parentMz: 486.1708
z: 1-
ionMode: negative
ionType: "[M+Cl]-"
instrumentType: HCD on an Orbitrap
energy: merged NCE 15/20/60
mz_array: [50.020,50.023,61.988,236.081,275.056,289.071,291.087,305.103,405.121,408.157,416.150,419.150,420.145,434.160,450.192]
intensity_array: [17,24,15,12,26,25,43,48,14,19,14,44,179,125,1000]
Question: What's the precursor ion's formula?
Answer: C27H25ClN5O2-
Question: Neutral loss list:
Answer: ClH (hydrogen chloride) to 450.192
Question: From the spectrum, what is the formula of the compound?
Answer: C27H25N5O2
Question: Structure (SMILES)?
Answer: COc1ccc2c(Nc3cc(NC(=O)c4cccc(C(C)(C)C#N)c4)ccc3C)ncnc2c1
